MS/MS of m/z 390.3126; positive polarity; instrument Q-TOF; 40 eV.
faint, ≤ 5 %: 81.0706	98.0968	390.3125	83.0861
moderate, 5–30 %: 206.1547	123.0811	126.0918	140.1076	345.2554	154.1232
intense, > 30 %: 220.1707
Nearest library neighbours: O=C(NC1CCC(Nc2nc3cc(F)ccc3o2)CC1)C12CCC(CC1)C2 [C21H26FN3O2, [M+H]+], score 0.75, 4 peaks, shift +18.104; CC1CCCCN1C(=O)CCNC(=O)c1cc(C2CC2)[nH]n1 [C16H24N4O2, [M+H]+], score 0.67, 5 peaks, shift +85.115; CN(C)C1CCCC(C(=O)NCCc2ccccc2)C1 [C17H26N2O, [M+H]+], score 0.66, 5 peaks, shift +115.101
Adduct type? [M+H]+
Suggest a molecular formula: C23H39N3O2
Elemental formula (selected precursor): C23H40N3O2+
Fragment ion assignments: 220.1707 C14H22NO+; 206.1547 C13H20NO+; 123.0811 C8H11O+
Report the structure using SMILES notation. C1CC(NC(=O)C=C2CCCCC2)CCC1NC(=O)C1CCCC(N(C)C)C1
